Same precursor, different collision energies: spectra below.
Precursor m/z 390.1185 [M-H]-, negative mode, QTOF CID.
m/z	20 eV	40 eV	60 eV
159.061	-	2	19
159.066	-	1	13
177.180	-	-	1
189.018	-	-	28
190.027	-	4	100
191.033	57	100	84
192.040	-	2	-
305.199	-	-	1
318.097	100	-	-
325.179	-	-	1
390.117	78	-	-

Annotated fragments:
318.097 C17H17FNO2S-, 191.033 C11H8FS-, 189.018 C11H6FS-
What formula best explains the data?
C20H22FNO4S
What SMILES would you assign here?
Cc1sc(C(=O)N(CCC(=O)O)C2CCOCC2)cc1-c1ccc(F)cc1
Exam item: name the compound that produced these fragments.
3-{1-[4-(4-fluorophenyl)-5-methylthiophen-2-yl]-N-(oxan-4-yl)formamido}propanoic acid
